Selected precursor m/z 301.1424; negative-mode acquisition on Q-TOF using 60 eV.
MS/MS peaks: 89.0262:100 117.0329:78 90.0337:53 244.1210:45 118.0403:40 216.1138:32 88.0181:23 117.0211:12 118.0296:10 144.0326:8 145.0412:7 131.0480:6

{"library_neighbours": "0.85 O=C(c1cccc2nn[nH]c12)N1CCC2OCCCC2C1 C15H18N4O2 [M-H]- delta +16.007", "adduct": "[M-H]-", "neutral_mass": "302.1491", "candidate_formulas": "C9H21F3N6S (-1.2 ppm), C14H18N6O2 (+1.8 ppm), C12H23N4O3P (-3.6 ppm), C19H20F2O (+4.8 ppm), C16H24F2OS (-6.3 ppm); 30 CHNOPSFCl formulas within 10 ppm", "formula": "C14H18N6O2", "fragments": "244.1210 C12H14N5O-, 118.0403 C6H4N3-, 90.0337 C6H4N-", "smiles": "O=C(c1cccc2nn[nH]c12)N1CCC(NC(=O)NC)CC1"}
